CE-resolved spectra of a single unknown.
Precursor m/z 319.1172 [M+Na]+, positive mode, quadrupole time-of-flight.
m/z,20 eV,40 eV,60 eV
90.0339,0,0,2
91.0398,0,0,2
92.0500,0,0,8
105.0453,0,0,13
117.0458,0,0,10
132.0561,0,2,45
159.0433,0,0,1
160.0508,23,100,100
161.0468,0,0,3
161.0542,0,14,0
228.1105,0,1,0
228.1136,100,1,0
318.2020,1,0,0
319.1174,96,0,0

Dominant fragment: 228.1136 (C13H14N3O+) at low energy, 160.0508 (C8H6N3O+) at high energy.
Interpreted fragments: 228.1136 C13H14N3O+, 160.0508 C8H6N3O+, 132.0561 C7H6N3+, 117.0458 C7H5N2+. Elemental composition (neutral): C16H16N4O2. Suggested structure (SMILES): c12ccccc1n(C1CCCC1)c(NC(=O)c1ccon1)n2. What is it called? N-(1-cyclopentyl-1H-1,3-benzodiazol-2-yl)-1,2-oxazole-3-carboxamide.
